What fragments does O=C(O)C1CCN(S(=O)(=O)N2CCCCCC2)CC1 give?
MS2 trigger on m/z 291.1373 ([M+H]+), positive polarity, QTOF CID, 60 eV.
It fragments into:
Mass	70.0657	79.0541	80.0498	82.0655	83.0735	84.0814	94.0658	98.0970
norm. int.	21	13	14	100	20	51	14	78
